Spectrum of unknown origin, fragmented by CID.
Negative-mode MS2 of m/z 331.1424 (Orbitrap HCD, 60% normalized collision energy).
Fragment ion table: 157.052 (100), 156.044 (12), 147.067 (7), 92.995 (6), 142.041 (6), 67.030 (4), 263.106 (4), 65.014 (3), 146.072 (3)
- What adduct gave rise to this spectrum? [M-H]-
- Anyone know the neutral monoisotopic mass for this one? 332.1498
- Which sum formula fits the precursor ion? C17H15N8-
- Top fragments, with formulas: 157.052 C8H5N4-, 156.044 C8H4N4-, 67.030 C3H3N2-, 65.014 C3HN2-
- Which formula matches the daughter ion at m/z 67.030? C3H3N2-
- Precursor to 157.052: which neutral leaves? C9H10N4
- Molecular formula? C17H16N8
- Rings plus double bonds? 14
- Compound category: Organoheterocyclic compounds > Benzimidazoles
- Substructures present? aniline nitrogen, benzene ring, imidazole, pyrazole, pyrimidine
- Give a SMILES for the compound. c1cc(Nc2cc(C3CC3)[nH]n2)nc(Nc2ccc3nc[nH]c3c2)n1
